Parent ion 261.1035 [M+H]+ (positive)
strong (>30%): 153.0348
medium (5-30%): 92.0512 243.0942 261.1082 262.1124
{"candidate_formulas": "C14H13FN2O2 (+0.5 ppm), C12H18FO3P (-5.9 ppm), C7H18F2N4S2 (+8.2 ppm), C7H18FN2O5P (+9.6 ppm); 24 CHNOPSFCl formulas within 10 ppm", "formula": "C14H13FN2O2", "rdbe": "9", "groups": "amide, methoxy, benzene ring, pyridine, aryl fluoride", "smiles": "COc1ccc(C(=O)NCc2ccccn2)c(F)c1", "name": "2-fluoro-4-methoxy-N-[(pyridin-2-yl)methyl]benzamide", "instrument": "Bruker timsTOF Pro 2", "collision_energy": "20 eV", "ccs": "151.7"}
